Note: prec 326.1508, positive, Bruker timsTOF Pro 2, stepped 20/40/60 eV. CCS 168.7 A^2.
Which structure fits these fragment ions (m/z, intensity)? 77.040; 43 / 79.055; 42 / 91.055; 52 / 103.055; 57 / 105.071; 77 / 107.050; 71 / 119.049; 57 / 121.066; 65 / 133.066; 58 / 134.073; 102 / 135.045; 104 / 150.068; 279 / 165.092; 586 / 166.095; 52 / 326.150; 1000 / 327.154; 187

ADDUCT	[M+H]+
FRAGMENTS	165.092 C10H13O2+, 135.045 C8H7O2+, 134.073 C7H8N3+
DIAGNOSTIC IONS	121.066 = methoxybenzyl; 107.050 = hydroxybenzyl; 91.055 = benzyl/tropylium; 77.040 = phenyl
FORMULA	C18H19N3O3
GROUPS	methoxy; aniline nitrogen; benzene ring; pyrimidine
NAME	2-{[2-(3,4-dimethoxyphenyl)ethyl]amino}-3,4-dihydroquinazolin-4-one
SMILES	COc1ccc(CCNc2nc3ccccc3c(=O)[nH]2)cc1OC
